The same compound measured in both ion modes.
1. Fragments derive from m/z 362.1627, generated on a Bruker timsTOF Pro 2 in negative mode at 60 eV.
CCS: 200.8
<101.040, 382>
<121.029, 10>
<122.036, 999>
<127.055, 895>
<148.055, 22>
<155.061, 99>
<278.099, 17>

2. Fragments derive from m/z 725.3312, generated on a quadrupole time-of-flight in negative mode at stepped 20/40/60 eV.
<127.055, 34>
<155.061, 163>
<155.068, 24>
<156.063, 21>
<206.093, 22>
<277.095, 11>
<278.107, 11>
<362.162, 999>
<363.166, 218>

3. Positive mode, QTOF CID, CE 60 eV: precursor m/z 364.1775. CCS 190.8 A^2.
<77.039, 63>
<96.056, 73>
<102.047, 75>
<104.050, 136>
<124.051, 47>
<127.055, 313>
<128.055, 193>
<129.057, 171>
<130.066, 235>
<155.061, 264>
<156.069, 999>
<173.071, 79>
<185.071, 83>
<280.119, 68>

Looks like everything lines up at 363.1700 from 362.1627 as [M-H]-; 363.1692 from 725.3312 as [2M-H]-; 363.1702 from 364.1775 as [M+H]+ neutral.
Q: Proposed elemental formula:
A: C20H21N5O2
Q: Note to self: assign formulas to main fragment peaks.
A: from the [M+H]+ precursor, 156.069 C10H8N2+; 155.061 C10H7N2+; 130.066 C9H8N+; 129.057 C9H7N+; 104.050 C7H6N+
Q: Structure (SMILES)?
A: Cc1c(NC(=O)c2cnnc(-c3ccccc3)c2)cnn1C1CCOCC1
